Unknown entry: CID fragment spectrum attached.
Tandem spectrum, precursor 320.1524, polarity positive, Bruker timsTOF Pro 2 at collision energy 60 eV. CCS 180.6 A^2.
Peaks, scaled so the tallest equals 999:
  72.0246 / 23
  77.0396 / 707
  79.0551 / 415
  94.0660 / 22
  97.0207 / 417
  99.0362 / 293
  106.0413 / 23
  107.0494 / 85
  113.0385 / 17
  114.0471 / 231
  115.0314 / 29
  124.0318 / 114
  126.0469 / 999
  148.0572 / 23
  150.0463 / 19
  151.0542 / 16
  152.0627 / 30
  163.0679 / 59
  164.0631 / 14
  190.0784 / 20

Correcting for [M+H]+, the parent compound comes out at 320.1524 - 1.0073 = 319.1451 Da.
Got 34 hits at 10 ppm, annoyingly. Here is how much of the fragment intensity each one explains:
C16H22N3O2P +0.5 ppm, 99%
C12H19F2N5O3 -1.5 ppm, 99%
C15H18FN5O2 +2.1 ppm, 100%
The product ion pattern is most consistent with C15H18FN5O2 (mass error +2.1 ppm, RDBE 9).
Assigned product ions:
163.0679 C9H8FN2+, loss of C6H11N3O2
126.0469 C5H5FN3+, loss of C10H14N2O2
124.0318 C5H3FN3+, loss of C10H16N2O2
114.0471 C4H5FN3+, loss of C11H14N2O2
99.0362 C4H4FN2+, loss of C11H15N3O2
97.0207 C4H2FN2+, loss of C11H17N3O2
Parts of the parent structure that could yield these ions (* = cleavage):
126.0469 *CNc1ncc(F)cn1
124.0318 *CNc1ncc(F)cn1
114.0471 *Nc1ncc(F)cn1
99.0362 *c1ncc(F)cn1
Top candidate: (1R,2R,4S)-4-(3-cyclopropyl-1,2,4-oxadiazol-5-yl)-2-{[(5-fluoropyrimidin-2-yl)amino]methyl}cyclopentan-1-ol, C15H18FN5O2, SMILES OC1CC(c2nc(C3CC3)no2)CC1CNc1ncc(F)cn1
